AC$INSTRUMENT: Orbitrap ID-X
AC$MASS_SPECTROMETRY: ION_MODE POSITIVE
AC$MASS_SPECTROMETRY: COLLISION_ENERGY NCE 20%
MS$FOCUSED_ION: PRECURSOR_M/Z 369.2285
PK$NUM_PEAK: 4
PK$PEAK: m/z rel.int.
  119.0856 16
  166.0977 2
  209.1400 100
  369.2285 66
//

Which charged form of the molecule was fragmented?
[M+H]+
What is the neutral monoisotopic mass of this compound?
368.2212
Assigned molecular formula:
C21H28N4O2
Exercise: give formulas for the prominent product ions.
209.1400 C10H17N4O+; 119.0856 C9H11+
SMILES:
c1(N2CCN(C(=O)CC(C)(C)c3ccccc3)CC2)nc(C)cc(OC)n1
